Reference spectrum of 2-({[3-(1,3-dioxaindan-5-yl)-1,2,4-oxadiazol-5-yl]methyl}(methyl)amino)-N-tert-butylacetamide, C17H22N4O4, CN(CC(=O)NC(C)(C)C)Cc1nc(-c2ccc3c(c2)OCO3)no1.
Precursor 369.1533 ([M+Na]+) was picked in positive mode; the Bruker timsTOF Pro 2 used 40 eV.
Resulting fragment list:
INTENSE [above 30% of base peak] at m/z 101.072.
MODERATE [5-30%] at m/z 86.097 157.136.
FAINT [below 5%] at m/z 124.039 133.023 137.082 185.031.
CCS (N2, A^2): 195.1
